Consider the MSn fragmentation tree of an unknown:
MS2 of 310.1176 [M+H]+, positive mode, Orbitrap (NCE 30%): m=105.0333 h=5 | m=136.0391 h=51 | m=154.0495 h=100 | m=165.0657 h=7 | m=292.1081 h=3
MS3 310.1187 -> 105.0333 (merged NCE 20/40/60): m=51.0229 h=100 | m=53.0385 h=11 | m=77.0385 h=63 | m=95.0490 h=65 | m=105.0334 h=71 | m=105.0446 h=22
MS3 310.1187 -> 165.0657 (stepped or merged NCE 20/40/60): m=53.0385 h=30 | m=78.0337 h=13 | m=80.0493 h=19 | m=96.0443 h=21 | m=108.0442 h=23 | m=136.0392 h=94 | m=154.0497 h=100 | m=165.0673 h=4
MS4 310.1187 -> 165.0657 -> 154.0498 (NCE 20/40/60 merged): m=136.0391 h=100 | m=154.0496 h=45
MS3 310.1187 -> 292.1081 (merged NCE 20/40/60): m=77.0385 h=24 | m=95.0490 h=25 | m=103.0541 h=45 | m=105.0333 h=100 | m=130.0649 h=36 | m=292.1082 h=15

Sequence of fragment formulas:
C17H16N3O3+ -(C9H7NO)-> C8H9N2O2+
C17H16N3O3+ -(H2O)-> C17H14N3O2+
Question: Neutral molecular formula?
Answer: C17H15N3O3
Question: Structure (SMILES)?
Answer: N(Cc1cc(-c2ccccc2)on1)C(=O)c1cccn(C)c1=O
